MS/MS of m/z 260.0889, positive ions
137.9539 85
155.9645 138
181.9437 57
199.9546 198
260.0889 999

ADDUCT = [M+Na]+
CANDIDATE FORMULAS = C10H17F2NOS (-0.9 ppm), C7H16ClN5O2 (+1.8 ppm), C12H15NO4 (-1.8 ppm); 5 CHNOPSFCl formulas within 5 ppm
FORMULA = C12H15NO4
INSTRUMENT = Orbitrap ID-X
COLLISION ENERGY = NCE 20
